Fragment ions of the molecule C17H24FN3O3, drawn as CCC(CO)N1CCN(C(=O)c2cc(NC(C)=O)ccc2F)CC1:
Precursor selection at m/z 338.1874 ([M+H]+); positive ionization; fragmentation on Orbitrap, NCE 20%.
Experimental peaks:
142.122:63[C8H16NO+] 180.046:92[C9H7FNO2+] 185.128:62[C9H17N2O2+] 186.091:64 223.088:58[C11H12FN2O2+] 266.130:95[C13H17FN3O2+] 320.177:144[C17H23FN3O2+] 338.187:999[C17H25FN3O3+]
